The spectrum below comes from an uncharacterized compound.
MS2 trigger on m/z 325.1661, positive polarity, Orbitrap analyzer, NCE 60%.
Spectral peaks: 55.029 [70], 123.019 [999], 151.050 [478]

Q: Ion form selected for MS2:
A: [M+H]+
Q: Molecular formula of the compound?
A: C18H20N4O2
Q: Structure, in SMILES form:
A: C1COc2c(C(=O)N3CCN(C4CC4)c4ccccc43)cnn2C1
